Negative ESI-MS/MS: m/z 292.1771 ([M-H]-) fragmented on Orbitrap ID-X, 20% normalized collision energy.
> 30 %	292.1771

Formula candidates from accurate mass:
C9H24ClN9 (+0.2 ppm), C14H31NOS2 (-1.1 ppm), C13H27NO6 (+1.8 ppm), C14H23N5O2 (-2.7 ppm)
Formula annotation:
C14H23N5O2
Which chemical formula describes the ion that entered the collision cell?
C14H22N5O2-
